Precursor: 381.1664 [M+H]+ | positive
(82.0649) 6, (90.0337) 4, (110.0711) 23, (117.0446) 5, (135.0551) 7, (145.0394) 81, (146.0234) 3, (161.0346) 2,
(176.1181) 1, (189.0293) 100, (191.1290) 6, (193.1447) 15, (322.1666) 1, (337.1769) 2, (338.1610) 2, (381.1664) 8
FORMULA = C19H20N6O3
PRECURSOR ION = C19H21N6O3+
FRAGMENTS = 189.0293 C9H5N2O3+; 145.0394 C8H5N2O+; 110.0711 C5H8N3+
SMILES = O=C(c1cccc(-c2noc(=O)[nH]2)c1)N1CCC(c2nnc3n2CCC3)CC1
INSTRUMENT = Orbitrap ID-X
COLLISION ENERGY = NCE 45%
